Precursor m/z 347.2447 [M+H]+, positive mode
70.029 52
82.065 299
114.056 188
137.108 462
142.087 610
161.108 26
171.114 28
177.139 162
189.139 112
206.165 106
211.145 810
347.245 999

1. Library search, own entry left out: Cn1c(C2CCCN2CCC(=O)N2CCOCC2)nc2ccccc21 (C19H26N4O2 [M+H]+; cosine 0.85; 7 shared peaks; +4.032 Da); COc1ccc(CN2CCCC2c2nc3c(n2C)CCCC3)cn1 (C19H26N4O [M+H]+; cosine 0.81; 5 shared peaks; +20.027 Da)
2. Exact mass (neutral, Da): 346.2369
3. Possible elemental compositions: C19H30N4O2 (+1.6 ppm), C16H34N4O2S (-8.2 ppm), C17H29F3N4 (+8.6 ppm), C16H31F5N2 (-9.6 ppm); 17 CHNOPSFCl formulas within 10 ppm
4. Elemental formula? C19H30N4O2
5. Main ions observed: 211.145 C11H19N2O2+, 206.165 C12H20N3+, 189.139 C12H17N2+, 177.139 C11H17N2+, 142.087 C7H12NO2+, 137.108 C8H13N2+, 114.056 C5H8NO2+, 82.065 C5H8N+
6. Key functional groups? amide, tertiary amine, morpholine, pyrrolidine, imidazole
7. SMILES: Cn1c(C2CCCN2CCC(=O)N2CCOCC2)nc2c1CCCC2
8. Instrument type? Bruker timsTOF Pro 2
9. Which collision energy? 20/40/60 eV combined
10. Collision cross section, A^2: 186.8
